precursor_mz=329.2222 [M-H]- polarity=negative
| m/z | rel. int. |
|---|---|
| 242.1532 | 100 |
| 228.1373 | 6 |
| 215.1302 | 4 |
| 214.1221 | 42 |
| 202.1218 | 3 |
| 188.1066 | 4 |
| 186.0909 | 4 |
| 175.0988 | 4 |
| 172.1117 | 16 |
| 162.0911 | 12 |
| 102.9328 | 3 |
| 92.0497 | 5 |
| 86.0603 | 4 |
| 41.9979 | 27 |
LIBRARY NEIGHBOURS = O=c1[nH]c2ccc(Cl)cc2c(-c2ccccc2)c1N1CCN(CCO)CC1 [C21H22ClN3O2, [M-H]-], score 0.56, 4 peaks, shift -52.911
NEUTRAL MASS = 330.2307
CANDIDATE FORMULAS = C15H31ClN6 (-1.2 ppm), C10H28F2N8O2 (-2.6 ppm), C18H29F3N2 (+3.6 ppm), C20H30N2O2 (-3.8 ppm), C16H26N8 (+4.3 ppm); 7 CHNOPSFCl formulas within 5 ppm
FORMULA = C20H30N2O2
FRAGMENTS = 242.1532 C16H20NO-, 214.1221 C14H16NO-, 172.1117 C12H14N-, 162.0911 C10H12NO-, 41.9979 CNO-
SMILES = CC(C)NC(=O)C1(c2ccc(NC(=O)C(C)C)cc2)CCCCC1
INSTRUMENT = Orbitrap ID-X
COLLISION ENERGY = NCE 60%
